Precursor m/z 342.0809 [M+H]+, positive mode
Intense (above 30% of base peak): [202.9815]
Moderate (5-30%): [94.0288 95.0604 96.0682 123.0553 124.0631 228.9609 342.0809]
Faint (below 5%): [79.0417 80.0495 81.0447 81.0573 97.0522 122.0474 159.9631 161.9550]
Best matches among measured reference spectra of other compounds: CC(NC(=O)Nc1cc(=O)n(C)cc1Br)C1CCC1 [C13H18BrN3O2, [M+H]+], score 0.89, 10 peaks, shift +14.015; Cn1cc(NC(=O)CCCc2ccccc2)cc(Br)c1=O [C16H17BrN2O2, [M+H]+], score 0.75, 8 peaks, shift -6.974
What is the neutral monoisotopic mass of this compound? 341.0739
Candidate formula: C14H20BrN3O2
What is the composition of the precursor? C14H21BrN3O2+
Major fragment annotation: 202.9815 C6H8BrN2O+; 124.0631 C6H8N2O+; 96.0682 C5H8N2+
Substructures: urea; pyridine; aryl bromide
Canonical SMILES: CC(C)C1(CNC(=O)Nc2cc(=O)n(C)cc2Br)CC1
Instrument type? Orbitrap ID-X, MSn scans merged into one pseudo-MS2
Which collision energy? merged NCE 20/30/40/60
